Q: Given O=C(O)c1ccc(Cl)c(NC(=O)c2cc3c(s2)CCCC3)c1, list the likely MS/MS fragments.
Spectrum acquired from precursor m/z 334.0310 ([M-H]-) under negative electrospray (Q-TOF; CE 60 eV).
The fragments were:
30-100%: 137.0429 [C8H9S-]
5-30%: 88.0193 [C6H2N-] 89.0270 [C6H3N-] 109.0111 [C6H5S-] 126.0122 [C6H5ClN-] 135.0268 [C8H7S-] 226.0337 [C13H8NOS-]
0-5%: 254.0647 [C15H12NOS-]
